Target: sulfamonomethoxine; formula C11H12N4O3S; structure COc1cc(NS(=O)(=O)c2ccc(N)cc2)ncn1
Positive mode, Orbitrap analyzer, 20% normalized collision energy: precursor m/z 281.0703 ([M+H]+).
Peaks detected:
(92.049 9), (108.044 16), (126.066 31), (135.080 5), (156.011 100), (188.013 8), (215.093 21), (281.072 53)
